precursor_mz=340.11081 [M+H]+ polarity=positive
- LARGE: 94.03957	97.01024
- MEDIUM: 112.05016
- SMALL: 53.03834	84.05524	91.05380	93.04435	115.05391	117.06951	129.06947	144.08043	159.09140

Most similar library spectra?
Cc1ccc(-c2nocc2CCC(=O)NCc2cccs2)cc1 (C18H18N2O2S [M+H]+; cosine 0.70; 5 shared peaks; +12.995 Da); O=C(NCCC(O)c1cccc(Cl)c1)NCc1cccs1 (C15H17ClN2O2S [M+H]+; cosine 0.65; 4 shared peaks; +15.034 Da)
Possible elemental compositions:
C16H19FNO4P (-0.1 ppm), C18H17N3O2S (-1.8 ppm), C18H14F5N (-3.3 ppm), C10H16ClF2N7O2 (+3.9 ppm); 37 CHNOPSFCl formulas within 5 ppm
Provide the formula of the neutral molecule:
C18H17N3O2S
Unsaturation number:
12
Any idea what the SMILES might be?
c1cccc(C2CN(C(=O)Cc3ccsc3)CC2c2ncon2)c1
Which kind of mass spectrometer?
Orbitrap ID-X
Which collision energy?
NCE 60
